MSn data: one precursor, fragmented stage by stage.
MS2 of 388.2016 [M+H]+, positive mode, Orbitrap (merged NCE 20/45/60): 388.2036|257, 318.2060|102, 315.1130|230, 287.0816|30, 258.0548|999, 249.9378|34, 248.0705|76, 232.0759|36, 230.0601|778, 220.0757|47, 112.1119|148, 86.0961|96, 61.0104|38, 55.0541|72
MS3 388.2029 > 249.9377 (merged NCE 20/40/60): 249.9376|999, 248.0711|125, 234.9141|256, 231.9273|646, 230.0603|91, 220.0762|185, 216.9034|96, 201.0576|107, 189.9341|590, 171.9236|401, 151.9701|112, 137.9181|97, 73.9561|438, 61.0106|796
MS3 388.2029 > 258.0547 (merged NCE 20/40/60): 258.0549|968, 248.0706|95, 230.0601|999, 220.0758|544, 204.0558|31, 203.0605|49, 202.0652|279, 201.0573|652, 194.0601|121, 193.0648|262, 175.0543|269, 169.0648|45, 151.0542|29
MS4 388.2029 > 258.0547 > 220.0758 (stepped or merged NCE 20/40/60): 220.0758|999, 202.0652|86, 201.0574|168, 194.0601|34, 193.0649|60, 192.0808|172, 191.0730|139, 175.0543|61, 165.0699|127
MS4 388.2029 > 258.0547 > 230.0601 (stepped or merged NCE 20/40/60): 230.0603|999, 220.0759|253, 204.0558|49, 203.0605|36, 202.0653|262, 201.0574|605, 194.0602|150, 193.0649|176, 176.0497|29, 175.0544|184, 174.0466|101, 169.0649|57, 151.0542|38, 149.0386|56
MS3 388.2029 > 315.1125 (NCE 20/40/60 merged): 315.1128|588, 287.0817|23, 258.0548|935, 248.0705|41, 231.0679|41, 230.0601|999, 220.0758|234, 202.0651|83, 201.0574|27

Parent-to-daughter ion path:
C24H26N3O2+ -(C7H18N2)-> C17H8NO2+ -(CO)-> C16H8NO+
C24H26N3O2+ -(C4H11N)-> C20H15N2O2+
1. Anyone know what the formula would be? C24H25N3O2
2. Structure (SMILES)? CCN(CC)CCCNC(=O)c1cnc2c3c(cccc13)-c1ccccc1C2=O
